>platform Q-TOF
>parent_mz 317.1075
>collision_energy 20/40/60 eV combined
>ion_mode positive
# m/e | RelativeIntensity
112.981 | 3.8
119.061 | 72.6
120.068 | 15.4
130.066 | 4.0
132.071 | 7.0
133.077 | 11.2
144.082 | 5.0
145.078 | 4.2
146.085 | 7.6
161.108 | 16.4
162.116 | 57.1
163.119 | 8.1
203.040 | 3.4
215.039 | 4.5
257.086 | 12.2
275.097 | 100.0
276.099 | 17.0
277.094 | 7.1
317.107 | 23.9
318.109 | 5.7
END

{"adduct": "[M+H]+", "neutral_mass": "316.0994", "precursor_ion": "C15H17N4O2S+", "fragments": "275.097 C13H15N4OS+, 162.116 C10H14N2+, 119.061 C7H7N2+", "neutral_losses": "C2H2O (ketene) to 275.097", "formula": "C15H16N4O2S", "rdbe": "10", "groups": "amide; benzene ring", "smiles": "CC(=O)N1CC(C)CN(C(=O)c2cnsn2)c2ccccc21"}
